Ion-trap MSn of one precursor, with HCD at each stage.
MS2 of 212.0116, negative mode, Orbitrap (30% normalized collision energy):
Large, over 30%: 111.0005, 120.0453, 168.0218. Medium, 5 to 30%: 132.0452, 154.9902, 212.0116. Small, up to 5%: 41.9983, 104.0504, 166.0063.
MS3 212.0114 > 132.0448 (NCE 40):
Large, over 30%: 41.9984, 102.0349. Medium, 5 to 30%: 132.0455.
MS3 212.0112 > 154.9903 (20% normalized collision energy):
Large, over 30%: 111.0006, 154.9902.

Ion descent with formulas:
C9H7ClNO3- -(CHClO2)-> C8H6NO-
C9H7ClNO3- -(C2H3NO)-> C7H4ClO2-
Precursor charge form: [M-H]-. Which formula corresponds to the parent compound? C9H8ClNO3. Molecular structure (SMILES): O=C(O)CNC(=O)c1ccc(Cl)cc1.
